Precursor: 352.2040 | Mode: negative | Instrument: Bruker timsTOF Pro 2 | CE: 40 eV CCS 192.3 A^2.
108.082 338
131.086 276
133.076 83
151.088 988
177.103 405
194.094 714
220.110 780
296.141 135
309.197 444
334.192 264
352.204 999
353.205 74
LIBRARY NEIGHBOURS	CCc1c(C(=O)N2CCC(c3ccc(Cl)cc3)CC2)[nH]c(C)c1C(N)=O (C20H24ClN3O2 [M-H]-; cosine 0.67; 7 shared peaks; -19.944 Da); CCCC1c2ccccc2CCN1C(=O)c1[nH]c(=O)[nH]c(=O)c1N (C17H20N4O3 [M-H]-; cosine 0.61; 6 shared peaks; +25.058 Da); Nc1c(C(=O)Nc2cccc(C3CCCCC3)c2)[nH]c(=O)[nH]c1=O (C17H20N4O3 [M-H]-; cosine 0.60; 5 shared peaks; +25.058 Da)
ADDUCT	[M-H]-
FORMULA	C21H27N3O2
NEUTRAL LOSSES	H2O (water) to 334.192, CHNO (isocyanic acid) to 309.197
SMILES	CCc1c(C(=O)N2C(C)CC(c3ccccc3)C2C)[nH]c(C)c1C(N)=O
NAME	5-(2,5-dimethyl-3-phenylpyrrolidine-1-carbonyl)-4-ethyl-2-methyl-1H-pyrrole-3-carboxamide
